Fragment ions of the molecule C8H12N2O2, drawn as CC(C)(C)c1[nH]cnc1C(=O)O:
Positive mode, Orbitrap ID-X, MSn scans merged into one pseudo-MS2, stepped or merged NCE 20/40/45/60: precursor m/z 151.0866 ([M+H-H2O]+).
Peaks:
<mz>40.0181 41.0384 53.0385 57.0696 58.0648 66.0337 67.0288 68.0128 68.0366 80.0492 81.0570 93.0445 95.0238 107.0602 108.0679 136.0628 151.0866</mz>
<relInt>53 48 47 238 73 40 103 144 95 132 75 774 230 76 1000 108 211</relInt>
